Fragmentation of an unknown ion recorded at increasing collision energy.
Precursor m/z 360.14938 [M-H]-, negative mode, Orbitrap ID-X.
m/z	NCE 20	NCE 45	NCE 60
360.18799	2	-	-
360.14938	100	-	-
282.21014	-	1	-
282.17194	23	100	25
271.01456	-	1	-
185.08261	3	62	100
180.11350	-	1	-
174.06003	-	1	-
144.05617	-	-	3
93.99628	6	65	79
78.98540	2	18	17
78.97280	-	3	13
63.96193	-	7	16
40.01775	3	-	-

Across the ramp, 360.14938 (C17H22N5O2S-) is the base peak at the low end and 185.08261 (C10H9N4-) at the high end.
1. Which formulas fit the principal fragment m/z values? 282.17194 C16H20N5-; 185.08261 C10H9N4-; 93.99628 CH4NO2S-; 78.98540 CH3O2S-; 78.97280 HNO2S-; 63.96193 O2S-
2. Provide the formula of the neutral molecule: C17H23N5O2S
3. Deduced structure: Cc1nc(NC2CCCC2CNS(C)(=O)=O)cc(-c2ccccn2)n1
